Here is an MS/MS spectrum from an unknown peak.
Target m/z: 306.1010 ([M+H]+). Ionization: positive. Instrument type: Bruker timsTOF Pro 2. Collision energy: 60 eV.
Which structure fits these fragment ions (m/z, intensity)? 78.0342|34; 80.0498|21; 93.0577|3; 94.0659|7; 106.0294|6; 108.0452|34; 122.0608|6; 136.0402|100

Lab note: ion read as [M+H]+, so M = 306.1010 - 1.0073 = 305.0937 Da.
Elemental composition C15H16ClN3O2 (+2.0 ppm, RDBE 9), picked from 50 formulas within 10 ppm.
Interpreting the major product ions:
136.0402 C7H6NO2+, loss of C8H11ClN2
108.0452 C6H6NO+, loss of C9H11ClN2O
106.0294 C6H4NO+, loss of C9H13ClN2O
94.0659 C6H8N+, loss of C9H9ClN2O2
80.0498 C5H6N+, loss of C10H11ClN2O2
78.0342 C5H4N+, loss of C10H13ClN2O2
Substructure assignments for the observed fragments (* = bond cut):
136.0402 *C(=O)c1cccn(C)c1=O
108.0452 *c1cccn(C)c1=O
106.0294 *c1cccn(C)c1=O
Everything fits N-[5-chloro-2-(dimethylamino)phenyl]-1-methyl-2-oxo-1,2-dihydropyridine-3-carboxamide, C15H16ClN3O2, SMILES CN(C)c1ccc(Cl)cc1NC(=O)c1cccn(C)c1=O.
